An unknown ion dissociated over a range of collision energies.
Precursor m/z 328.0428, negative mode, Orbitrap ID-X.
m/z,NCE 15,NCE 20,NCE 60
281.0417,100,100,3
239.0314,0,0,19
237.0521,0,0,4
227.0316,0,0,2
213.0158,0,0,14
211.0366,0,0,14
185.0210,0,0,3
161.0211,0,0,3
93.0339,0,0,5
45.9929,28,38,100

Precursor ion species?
[M-H]-
Identify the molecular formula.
C14H10F3NO5
Suggested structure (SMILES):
FC(F)(F)c1ccc(C(=O)C2C(=O)CCCC2=O)c([N+](=O)[O-])c1
Putative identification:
Nitisinone
